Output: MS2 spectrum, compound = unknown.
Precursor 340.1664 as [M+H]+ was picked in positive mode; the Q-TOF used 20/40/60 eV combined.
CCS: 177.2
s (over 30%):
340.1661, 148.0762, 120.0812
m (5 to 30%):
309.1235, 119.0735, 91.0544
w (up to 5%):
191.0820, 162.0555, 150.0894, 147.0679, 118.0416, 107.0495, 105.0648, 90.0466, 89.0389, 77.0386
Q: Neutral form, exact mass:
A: 339.1583
Q: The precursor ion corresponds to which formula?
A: C19H22N3O3+
Q: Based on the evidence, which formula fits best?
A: C19H21N3O3
Q: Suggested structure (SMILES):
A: O=c1oc2ccccc2n1CCN(C)Cc1ccc(C(=O)NC)cc1
